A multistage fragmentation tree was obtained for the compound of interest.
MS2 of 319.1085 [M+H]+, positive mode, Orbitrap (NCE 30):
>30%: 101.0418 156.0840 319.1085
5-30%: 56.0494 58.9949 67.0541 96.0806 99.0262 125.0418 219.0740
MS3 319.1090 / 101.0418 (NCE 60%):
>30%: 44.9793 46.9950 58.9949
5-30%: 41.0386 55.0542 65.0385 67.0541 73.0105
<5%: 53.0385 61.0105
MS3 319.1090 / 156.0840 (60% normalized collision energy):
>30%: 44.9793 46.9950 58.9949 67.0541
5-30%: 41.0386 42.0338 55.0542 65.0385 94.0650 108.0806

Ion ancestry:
C14H18F3N2OS+, minus C9H9F3N2O gives C5H9S+
C14H18F3N2OS+, minus C6H4F3NO gives C8H14NS+
Question: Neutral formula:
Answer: C14H17F3N2OS
Question: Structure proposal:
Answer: FC(F)(F)c1cc(OC2CN(C3CCSCC3)C2)ccn1
